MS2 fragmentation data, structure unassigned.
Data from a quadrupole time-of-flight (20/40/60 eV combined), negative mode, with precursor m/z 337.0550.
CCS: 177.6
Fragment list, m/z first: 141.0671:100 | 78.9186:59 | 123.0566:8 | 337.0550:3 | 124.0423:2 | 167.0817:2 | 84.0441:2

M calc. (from [M-H]-): 337.0550 + 1.0073 = 338.0623 Da
Allowing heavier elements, C15H19BrN2O2 fits at -2.1 ppm (RDBE 7).
Which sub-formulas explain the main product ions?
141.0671 C6H9N2O2-, loss of C9H9Br
123.0566 C6H7N2O-, loss of C9H11BrO
78.9186 Br-, loss of C15H18N2O2; bromide
Structural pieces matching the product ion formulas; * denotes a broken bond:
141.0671 *NC(=O)CNC(=O)C1CC1
Hence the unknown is CC(Cc1ccc(Br)cc1)NC(=O)CNC(=O)C1CC1, corresponding to C15H19BrN2O2.
